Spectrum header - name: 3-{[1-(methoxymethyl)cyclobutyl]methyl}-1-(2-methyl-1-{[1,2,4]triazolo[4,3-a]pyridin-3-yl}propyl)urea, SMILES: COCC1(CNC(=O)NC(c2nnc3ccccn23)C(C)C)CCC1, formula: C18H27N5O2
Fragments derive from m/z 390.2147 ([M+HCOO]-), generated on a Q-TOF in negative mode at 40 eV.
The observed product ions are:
small peaks (<5%): 91.029. mid-size peaks (5-30%): 172.039	225.161 [C12H21N2O2-]. big peaks (>30%): 118.041 [C6H4N3-].
Ion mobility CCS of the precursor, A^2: 206.8
